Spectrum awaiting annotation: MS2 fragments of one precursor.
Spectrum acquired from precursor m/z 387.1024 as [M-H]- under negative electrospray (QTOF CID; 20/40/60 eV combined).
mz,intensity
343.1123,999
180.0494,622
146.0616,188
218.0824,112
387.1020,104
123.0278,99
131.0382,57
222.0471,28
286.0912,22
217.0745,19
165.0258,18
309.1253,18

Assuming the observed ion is [M-H]-, M is 387.1024 + 1.0073 = 388.1097 Da.
Elemental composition C19H20N2O5S (+1.0 ppm, RDBE 11), picked from 163 formulas within 10 ppm.
Annotated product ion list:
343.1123 C18H19N2O3S-, loss of carbon dioxide (CO2)
218.0824 C12H12NO3-, loss of C7H7NO2S
180.0494 C9H10NOS-, loss of C10H9NO4
146.0616 C9H8NO-, loss of C10H11NO4S
123.0278 C7H7S-, loss of C12H12N2O5
Parts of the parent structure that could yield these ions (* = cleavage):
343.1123 *c1cc(CNC(=O)C2CC(=O)N(C)C2c2cccs2)ccc1OC
180.0494 *C1CC(=O)N(C)C1c1cccs1
Our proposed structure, C(=O)(O)c1cc(CNC(=O)C2CC(=O)N(C)C2c2cccs2)ccc1OC, matches the formula C19H20N2O5S.
Any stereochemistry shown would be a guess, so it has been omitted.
